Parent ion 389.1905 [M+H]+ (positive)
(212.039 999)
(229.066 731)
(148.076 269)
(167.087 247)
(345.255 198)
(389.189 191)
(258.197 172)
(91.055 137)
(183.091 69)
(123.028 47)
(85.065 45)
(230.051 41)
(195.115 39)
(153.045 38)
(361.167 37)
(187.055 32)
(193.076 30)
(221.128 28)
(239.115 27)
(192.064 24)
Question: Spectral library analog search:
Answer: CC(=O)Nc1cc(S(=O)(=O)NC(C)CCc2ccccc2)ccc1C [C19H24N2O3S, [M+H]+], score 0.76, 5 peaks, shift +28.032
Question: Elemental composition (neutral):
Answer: C21H28N2O3S
Question: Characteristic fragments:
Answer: 91.055 = benzyl/tropylium
Question: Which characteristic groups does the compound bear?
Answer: amide, sulfonamide, benzene ring
Question: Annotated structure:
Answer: CCCC(CCc1ccccc1)NS(=O)(=O)c1ccc(C)c(NC(C)=O)c1
Question: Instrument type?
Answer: Bruker timsTOF Pro 2
Question: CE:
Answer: 20 eV
Question: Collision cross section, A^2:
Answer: 195.1
